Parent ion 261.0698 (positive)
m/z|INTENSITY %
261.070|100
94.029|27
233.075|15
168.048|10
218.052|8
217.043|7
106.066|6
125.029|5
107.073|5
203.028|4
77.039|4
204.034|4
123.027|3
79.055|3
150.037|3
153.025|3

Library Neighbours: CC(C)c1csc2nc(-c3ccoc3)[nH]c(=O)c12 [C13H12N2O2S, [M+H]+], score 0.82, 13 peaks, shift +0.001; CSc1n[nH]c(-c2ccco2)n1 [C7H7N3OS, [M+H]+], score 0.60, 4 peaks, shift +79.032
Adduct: [M+H]+
Neutral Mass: 260.0619
Formula: C13H12N2O2S
Fragments: 233.075 C12H13N2OS+; 218.052 C11H10N2OS+; 217.043 C11H9N2OS+; 204.034 C10H8N2OS+; 203.028 C10H7N2OS+
Neutral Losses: CO (carbon monoxide) to 233.075
Smiles: C(C)c1c(C)sc2nc(-c3ccoc3)[nH]c(=O)c12
Name: 5-ethyl-2-(furan-3-yl)-6-methyl-3H,4H-thieno[2,3-d]pyrimidin-4-one
Instrument: Bruker timsTOF Pro 2
Collision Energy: stepped 20/40/60 eV
Ccs: 155.4
